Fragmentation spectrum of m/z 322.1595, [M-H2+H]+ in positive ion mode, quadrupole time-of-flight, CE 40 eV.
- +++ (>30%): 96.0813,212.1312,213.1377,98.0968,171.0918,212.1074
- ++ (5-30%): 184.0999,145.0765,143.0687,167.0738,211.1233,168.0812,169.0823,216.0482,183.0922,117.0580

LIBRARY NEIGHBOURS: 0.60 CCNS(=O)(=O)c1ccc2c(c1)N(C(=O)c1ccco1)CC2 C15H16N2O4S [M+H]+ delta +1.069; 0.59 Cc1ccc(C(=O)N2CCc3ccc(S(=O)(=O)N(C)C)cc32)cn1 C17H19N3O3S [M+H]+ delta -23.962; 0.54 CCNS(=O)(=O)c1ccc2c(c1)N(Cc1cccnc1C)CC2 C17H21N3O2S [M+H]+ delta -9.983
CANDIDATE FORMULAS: C11H20F3N7O (-0.8 ppm), C24H21N (+1.5 ppm), C16H25N3O2S (+3.5 ppm), C18H23F2NO2 (-5.6 ppm); 27 CHNOPSFCl formulas within 10 ppm
FORMULA: C16H25N3O2S
FRAGMENTS: 216.0482 C12H10NOS+; 213.1377 C14H17N2+; 184.0999 C12H12N2+; 168.0812 C12H10N+; 167.0738 C12H9N+; 117.0580 C8H7N+; 98.0968 C6H12N+; 96.0813 C6H10N+
SMILES: CCNS(=O)(=O)c1ccc2c(c1)N(CC1CCNCC1)CC2
